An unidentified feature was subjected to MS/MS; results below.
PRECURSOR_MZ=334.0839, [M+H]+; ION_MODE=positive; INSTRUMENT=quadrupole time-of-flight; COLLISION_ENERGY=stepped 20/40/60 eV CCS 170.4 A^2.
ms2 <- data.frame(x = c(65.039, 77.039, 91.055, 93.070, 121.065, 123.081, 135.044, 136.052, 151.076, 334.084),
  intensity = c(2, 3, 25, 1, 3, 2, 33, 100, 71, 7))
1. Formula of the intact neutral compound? C13H14F3N3O2S
2. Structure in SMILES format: COc1cccc(CNc2nnc(CC(F)(F)F)s2)c1OC
